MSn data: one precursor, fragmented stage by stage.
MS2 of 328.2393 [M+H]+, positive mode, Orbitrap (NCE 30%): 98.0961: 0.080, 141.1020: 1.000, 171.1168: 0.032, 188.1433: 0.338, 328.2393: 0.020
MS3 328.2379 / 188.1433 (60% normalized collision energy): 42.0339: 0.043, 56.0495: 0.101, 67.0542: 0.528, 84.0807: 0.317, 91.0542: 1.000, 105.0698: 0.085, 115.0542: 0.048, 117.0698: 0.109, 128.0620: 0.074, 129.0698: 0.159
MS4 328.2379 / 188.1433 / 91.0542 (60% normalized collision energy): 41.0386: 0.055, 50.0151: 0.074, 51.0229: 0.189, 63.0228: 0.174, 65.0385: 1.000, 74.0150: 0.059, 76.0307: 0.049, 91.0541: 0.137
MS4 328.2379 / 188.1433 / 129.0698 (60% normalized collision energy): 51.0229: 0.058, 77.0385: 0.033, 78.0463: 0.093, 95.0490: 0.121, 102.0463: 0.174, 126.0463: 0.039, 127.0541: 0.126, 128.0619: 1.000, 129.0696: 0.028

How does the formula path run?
C20H30N3O+, minus C7H12N2O gives C13H18N+, minus C6H11N gives C7H7+
C20H30N3O+, minus C7H12N2O gives C13H18N+, minus C3H9N gives C10H9+
FORMULA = C20H29N3O
SMILES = CN1CCCC(NC(=O)N2C3CCC2CC(c2ccccc2)C3)C1
